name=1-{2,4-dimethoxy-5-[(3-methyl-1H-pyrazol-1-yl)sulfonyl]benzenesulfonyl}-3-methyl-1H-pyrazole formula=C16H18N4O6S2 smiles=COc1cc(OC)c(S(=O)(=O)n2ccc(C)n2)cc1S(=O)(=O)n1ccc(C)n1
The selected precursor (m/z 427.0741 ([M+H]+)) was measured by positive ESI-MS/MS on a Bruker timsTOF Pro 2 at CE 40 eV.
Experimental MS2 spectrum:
strong (>30%): 77.039 [C6H5+] 135.045 [C8H7O2+] 173.072 199.007 [C8H7O4S+] 205.098 233.093 269.060 [C11H13N2O4S+] 297.055
Collision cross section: 190.5
